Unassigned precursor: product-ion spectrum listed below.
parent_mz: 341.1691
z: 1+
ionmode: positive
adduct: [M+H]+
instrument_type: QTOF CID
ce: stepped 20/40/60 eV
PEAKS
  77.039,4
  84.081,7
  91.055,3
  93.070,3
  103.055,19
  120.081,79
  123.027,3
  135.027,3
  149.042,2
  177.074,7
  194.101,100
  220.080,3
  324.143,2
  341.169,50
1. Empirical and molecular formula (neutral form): C20H24N2OS
2. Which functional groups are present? amide, primary amine, thioether, benzene ring, pyrrolidine
3. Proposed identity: 2-amino-3-phenyl-1-{3-[(phenylsulfanyl)methyl]pyrrolidin-1-yl}propan-1-one
4. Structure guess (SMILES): N1(C(=O)C(N)Cc2ccccc2)CCC(CSc2ccccc2)C1
